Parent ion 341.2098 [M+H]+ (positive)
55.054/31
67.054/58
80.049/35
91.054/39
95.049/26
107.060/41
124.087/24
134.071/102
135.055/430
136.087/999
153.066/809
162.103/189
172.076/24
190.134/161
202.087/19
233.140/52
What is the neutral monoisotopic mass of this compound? 340.2012
Formulas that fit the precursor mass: C16H33ClO5 (+2.6 ppm), C10H26ClFN10 (+3.2 ppm), C18H24N6O (+4.0 ppm); 17 CHNOPSFCl formulas within 5 ppm
What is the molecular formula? C18H24N6O
Give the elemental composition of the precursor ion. C18H25N6O+
Identify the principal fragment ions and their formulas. 162.103 C9H12N3+; 136.087 C7H10N3+; 135.055 C7H7N2O+
Structure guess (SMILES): C1CN(c2cc(CC)ncn2)CCC1NC(=O)c1cc2n(n1)CCC2
Which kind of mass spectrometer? Orbitrap ID-X
CE: NCE 60%
